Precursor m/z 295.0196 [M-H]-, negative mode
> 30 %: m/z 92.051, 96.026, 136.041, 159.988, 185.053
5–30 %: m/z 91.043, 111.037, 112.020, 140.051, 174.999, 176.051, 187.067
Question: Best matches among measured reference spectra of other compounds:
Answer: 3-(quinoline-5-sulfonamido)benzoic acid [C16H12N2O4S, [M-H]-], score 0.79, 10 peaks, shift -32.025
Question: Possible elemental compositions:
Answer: C12H9FN2O4S (+0.6 ppm), C12H15ClF2S2 (-1.0 ppm), C9H10F2N2O5S (-3.3 ppm), C7H4F4N6O3 (-4.1 ppm), C9H13O9P (-9.6 ppm); 74 CHNOPSFCl formulas within 10 ppm
Question: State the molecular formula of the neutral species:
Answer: C12H9FN2O4S
Question: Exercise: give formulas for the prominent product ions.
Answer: 174.999 C5H4FN2O2S-, 159.988 C5H3FNO2S-, 136.041 C7H6NO2-, 96.026 C5H3FN-, 91.043 C6H5N-
Question: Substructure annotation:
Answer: carboxylic acid; aniline nitrogen; sulfonamide; benzene ring; pyridine; aryl fluoride
Question: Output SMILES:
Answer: c1ccc(C(=O)O)cc1NS(=O)(=O)c1cncc(F)c1
Question: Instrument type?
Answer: Bruker timsTOF Pro 2
Question: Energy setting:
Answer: 40 eV
Question: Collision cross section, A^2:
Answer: 159.2
